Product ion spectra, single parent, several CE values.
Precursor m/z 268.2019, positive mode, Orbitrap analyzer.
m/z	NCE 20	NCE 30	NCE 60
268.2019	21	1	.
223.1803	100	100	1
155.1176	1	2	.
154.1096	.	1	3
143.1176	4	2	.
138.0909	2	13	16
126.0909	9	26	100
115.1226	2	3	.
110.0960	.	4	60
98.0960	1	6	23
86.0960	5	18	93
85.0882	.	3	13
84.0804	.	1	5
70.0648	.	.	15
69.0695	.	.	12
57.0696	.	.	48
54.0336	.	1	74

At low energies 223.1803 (C13H23N2O+) dominates the spectrum; 126.0909 (C7H12NO+) does so at high energies.
Adduct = [M+H]+
Fragments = 223.1803 C13H23N2O+; 138.0909 C8H12NO+; 126.0909 C7H12NO+; 110.0960 C7H12N+; 98.0960 C6H12N+; 86.0960 C5H12N+; 85.0882 C5H11N+; 70.0648 C4H8N+
Formula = C14H25N3O2
Smiles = CC(C)C(C)(NCc1nc(C(C)(C)C)co1)C(N)=O
